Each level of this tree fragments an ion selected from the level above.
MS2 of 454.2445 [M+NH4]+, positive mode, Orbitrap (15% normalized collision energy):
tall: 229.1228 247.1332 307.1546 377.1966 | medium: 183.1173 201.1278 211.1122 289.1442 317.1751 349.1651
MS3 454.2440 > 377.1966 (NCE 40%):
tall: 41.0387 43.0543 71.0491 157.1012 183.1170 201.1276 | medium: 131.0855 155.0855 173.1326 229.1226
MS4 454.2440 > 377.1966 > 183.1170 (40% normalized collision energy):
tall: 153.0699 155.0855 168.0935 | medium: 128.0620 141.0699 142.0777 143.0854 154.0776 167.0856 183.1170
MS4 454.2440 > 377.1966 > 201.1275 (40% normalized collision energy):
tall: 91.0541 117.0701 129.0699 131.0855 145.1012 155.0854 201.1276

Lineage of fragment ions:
C23H36NO8+ -(C2H7NO2)-> C21H29O6+
Formula	C23H32O8
Class	Terpene lactones
Np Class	Terpenoids; Sesquiterpenoids; Germacrane sesquiterpenoids
Smiles	C12CC(COC(=O)C(C)C)=C(C(C)CCCOC(C)=O)C(OC(C)=O)C1C(=C)C(=O)O2
Reported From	Eriophyllum lanatum
